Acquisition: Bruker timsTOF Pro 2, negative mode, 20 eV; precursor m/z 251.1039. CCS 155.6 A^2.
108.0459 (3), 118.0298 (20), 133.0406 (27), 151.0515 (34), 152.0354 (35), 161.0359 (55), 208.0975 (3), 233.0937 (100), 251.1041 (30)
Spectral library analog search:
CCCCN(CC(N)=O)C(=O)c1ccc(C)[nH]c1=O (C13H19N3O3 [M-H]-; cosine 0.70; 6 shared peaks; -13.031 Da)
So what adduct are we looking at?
[M-H]-
Possible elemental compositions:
C12H16N2O4 (+0.7 ppm), C10H18F2N2OS (+1.5 ppm), C11H21ClO4 (-6.6 ppm); 14 CHNOPSFCl formulas within 10 ppm
What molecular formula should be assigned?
C12H16N2O4
Fragment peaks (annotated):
233.0937 C12H13N2O3-; 161.0359 C8H5N2O2-; 151.0515 C7H7N2O2-; 133.0406 C7H5N2O-; 118.0298 C7H4NO-
Structure, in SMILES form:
c1(O)ccc(NC(=O)C(O)C(C)C)c(C(N)=O)c1
